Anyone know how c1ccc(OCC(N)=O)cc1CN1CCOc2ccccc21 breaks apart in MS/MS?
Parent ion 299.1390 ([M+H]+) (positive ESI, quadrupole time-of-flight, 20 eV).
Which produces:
30-100%	164.0710 [C9H10NO2+]; 299.1393 [C17H19N2O3+]
5-30%	134.0605 [C8H8NO+]; 135.0682 [C8H9NO+]; 148.0760 [C9H10NO+]; 242.1181 [C15H16NO2+]; 254.1178 [C16H16NO2+]
0-5%	107.0494 [C7H7O+]; 282.1125 [C17H16NO3+]
CCS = 164.5
